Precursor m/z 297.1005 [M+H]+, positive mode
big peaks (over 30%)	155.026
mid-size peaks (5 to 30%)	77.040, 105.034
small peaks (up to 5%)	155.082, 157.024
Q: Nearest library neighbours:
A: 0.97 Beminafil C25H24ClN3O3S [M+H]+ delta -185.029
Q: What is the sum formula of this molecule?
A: C14H17ClN2O3
Q: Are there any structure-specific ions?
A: 77.040 = phenyl
Q: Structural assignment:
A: COc1ccc(CNC(=O)C2CC(=O)N(C)C2)cc1Cl
Q: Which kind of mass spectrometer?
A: Bruker timsTOF Pro 2
Q: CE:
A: stepped 20/40/60 eV
Q: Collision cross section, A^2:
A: 169.6
